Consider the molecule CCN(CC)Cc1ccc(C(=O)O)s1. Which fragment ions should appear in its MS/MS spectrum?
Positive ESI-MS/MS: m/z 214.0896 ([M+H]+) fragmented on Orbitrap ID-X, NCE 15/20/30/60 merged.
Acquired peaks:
mz: 44.9792, int: 7
mz: 53.0384, int: 10
mz: 72.0805, int: 8
mz: 85.0104, int: 12
mz: 97.0104, int: 24
mz: 113.0053, int: 35
mz: 141.0003, int: 100
mz: 214.0899, int: 26
